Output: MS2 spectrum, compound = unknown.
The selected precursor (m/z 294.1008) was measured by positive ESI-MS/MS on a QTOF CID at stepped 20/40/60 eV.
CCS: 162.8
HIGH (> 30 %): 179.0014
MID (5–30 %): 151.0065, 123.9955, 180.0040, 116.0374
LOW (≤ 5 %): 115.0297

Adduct [M+H]+ -> M = 294.1008 - 1.0073 = 293.0935 Da
formula_candidates=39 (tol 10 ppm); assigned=C14H16ClN3O2; error=+1.4 ppm; rdbe=8
Which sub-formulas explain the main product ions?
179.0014 C8H4ClN2O+, loss of C6H13NO
151.0065 C7H4ClN2+, loss of C7H13NO2
116.0374 C7H4N2+, loss of C7H13ClNO2
Answer: 4-chloro-N-[(1s,3s)-3-ethoxycyclobutyl]pyrazolo[1,5-a]pyridine-3-carboxamide; C14H16ClN3O2; CCOC1CC(NC(=O)c2cnn3cccc(Cl)c23)C1
